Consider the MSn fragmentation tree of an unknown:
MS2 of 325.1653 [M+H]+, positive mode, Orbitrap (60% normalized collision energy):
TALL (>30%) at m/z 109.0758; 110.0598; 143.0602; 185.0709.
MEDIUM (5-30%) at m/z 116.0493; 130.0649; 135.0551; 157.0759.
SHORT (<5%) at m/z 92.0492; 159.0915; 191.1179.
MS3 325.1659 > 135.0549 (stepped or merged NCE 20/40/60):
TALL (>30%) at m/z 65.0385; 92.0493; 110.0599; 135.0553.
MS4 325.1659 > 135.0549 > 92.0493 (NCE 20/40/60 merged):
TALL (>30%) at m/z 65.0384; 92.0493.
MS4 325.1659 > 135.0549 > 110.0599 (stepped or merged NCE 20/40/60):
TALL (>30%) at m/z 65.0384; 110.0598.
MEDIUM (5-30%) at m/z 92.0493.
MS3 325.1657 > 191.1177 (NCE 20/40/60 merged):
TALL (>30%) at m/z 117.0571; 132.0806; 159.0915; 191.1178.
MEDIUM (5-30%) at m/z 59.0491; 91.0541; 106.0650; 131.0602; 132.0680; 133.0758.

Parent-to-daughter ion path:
C18H21N4O2+ -(C11H14N2O)-> C7H7N2O+ -(CHNO)-> C6H6N+
C18H21N4O2+ -(C7H6N2O)-> C11H15N2O+
FORMULA: C18H20N4O2
SMILES: COCCn1cc(NC(=O)NCc2ccccn2)c2ccccc21
